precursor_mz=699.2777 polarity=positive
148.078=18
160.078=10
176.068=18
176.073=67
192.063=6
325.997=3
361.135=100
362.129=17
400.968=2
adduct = [2M+Na]+
formula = C20H19FN2O2
precursor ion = C40H38F2N4NaO4+
smiles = CN1CCOc2ccc(C(=O)NC3C4Cc5cc(F)ccc5C43)cc21
instrument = Bruker timsTOF Pro 2
collision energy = 60 eV
ccs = 267.0
